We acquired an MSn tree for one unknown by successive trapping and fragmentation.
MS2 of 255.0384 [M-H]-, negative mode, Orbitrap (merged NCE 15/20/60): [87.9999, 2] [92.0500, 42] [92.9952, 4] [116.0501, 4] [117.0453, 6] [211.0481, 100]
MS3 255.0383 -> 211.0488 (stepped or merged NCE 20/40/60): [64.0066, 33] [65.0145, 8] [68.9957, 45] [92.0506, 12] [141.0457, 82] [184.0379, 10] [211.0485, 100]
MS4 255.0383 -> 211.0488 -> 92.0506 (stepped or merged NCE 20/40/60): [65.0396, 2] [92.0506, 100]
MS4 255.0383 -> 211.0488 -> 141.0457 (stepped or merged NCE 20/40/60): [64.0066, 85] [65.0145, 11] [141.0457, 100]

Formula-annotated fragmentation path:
C11H6F3N2O2- -(CO2)-> C10H6F3N2- -(CHF3)-> C9H5N2-
Molecular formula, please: C11H7F3N2O2. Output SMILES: c1(C(F)(F)F)c(C(=O)O)cnn1-c1ccccc1.
